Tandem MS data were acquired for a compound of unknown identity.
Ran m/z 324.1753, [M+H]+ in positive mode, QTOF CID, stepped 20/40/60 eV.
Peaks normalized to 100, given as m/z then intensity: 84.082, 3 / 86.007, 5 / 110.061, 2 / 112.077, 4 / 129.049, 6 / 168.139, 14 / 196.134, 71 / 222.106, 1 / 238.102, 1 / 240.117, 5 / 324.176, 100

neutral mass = 323.1667
precursor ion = C16H26N3O2S+
fragments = 240.117 C11H18N3OS+; 196.134 C11H18NO2+; 168.139 C10H18NO+; 129.049 C5H9N2S+; 112.077 C6H10NO+; 86.007 C3H4NS+; 84.082 C5H10N+
diagnostic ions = 84.082 = tetrahydropyridinium (piperidine type)
formula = C16H25N3O2S
name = 1-(2,2-dimethylpropanoyl)-N-methyl-N-[(1,3-thiazol-2-yl)methyl]piperidine-3-carboxamide
smiles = CN(Cc1nccs1)C(=O)C1CCCN(C(=O)C(C)(C)C)C1
